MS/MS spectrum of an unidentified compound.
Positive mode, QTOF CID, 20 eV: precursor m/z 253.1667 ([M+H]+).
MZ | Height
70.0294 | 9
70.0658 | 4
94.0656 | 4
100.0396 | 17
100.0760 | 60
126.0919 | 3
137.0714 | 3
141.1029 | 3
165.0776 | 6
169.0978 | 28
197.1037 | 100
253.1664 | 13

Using [M+H]+, the arithmetic 253.1667 - 1.0073 gives 252.1594 Da for M.
10 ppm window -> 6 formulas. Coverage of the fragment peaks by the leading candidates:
C9H21FN4O3 -1.4 ppm, 27%
C12H20N4O2 +3.2 ppm, 100%
C7H21ClN8 +6.6 ppm, 48%
Under C12H20N4O2, m/z 100.0396 reads as C4H6NO2+; under C7H21ClN8 it has no valid formula.
On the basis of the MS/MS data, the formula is C12H20N4O2 (+3.2 ppm; 5 rings and double bonds).
Formulas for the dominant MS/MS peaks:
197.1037 C8H13N4O2+, loss of butene (C4H8)
165.0776 C7H9N4O+, loss of C5H12O
100.0760 C5H10NO+, loss of C7H11N3O
100.0396 C4H6NO2+, loss of C8H15N3
70.0658 C4H8N+, loss of C8H13N3O2; pyrrolinium (proline/pyrrolidine immonium)
70.0294 C3H4NO+, loss of C9H17N3O
Correct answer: N1(C(=O)c2cn(C(C)(C)C)nn2)CCC(OC)C1 with formula C12H20N4O2
